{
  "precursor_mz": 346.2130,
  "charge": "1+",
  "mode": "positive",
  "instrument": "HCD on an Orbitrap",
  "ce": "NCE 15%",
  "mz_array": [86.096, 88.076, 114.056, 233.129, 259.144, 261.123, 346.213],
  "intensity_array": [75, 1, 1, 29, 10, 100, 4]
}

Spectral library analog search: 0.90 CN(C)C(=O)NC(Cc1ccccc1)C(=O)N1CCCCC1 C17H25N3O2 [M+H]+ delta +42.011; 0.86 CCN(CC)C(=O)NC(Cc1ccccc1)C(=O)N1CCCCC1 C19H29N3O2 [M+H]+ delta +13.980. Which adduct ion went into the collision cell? [M+H]+. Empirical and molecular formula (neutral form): C19H27N3O3. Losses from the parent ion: C5H11N (piperidine) to 261.123. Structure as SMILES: C(Cc1ccccc1)(NC(=O)N1CCOCC1)C(=O)N1CCCCC1.
